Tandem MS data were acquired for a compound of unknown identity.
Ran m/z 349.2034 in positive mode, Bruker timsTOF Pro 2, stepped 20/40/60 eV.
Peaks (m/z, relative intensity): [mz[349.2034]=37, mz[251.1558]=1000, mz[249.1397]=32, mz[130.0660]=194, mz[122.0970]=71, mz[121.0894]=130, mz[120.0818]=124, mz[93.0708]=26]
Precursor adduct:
[M+H]+
Enter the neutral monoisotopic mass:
348.1950
Identify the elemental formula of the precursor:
C21H25N4O+
Annotate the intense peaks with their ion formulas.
251.1558 C17H19N2+, 249.1397 C17H17N2+, 130.0660 C9H8N+, 122.0970 C8H12N+, 121.0894 C8H11N+, 120.0818 C8H10N+
Peak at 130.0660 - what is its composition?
C9H8N+
What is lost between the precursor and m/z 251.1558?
C4H6N2O
Elemental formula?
C21H24N4O
Rings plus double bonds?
12
What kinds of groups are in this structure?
tertiary amine; benzene ring; pyridine
Tentative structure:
CCc1nnc(C2Cc3ccccc3CN2Cc2cc(C)cc(C)n2)o1
